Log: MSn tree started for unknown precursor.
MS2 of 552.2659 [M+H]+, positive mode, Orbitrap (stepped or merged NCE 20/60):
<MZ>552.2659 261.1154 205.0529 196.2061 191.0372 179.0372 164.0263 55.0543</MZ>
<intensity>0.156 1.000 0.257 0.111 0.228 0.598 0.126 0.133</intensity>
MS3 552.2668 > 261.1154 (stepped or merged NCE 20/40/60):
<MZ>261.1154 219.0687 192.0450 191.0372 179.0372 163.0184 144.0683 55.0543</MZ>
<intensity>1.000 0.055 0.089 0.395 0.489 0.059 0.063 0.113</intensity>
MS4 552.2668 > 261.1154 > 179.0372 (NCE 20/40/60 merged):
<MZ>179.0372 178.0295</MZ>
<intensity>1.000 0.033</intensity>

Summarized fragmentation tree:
C31H40Cl2N5+ -(C16H22ClN3)-> C15H18ClN2+ -(C6H10)-> C9H8ClN2+
Top-ranked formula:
C31H39Cl2N5
Output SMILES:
CN(CCCCCCNc1ccnc2cc(Cl)ccc12)CCCCCCNc1ccnc2cc(Cl)ccc12
